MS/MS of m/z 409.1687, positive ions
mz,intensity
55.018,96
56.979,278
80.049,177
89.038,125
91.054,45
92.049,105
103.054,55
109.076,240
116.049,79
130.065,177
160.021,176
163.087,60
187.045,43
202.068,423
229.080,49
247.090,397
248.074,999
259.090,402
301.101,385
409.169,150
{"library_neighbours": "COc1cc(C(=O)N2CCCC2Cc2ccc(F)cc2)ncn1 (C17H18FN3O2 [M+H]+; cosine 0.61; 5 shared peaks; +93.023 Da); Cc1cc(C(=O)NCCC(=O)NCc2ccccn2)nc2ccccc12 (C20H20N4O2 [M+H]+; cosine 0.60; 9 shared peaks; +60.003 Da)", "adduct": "[M+H]+", "neutral_mass": "408.1620", "formula": "C22H24N4O2S", "groups": "amide, benzene ring, pyridine, thiazole", "smiles": "CC(C)c1ccc(-c2nc(C(=O)NCCC(=O)NCc3cccnc3)cs2)cc1", "instrument": "Orbitrap ID-X, MSn scans merged into one pseudo-MS2", "collision_energy": "stepped or merged NCE 20/30/40/60"}
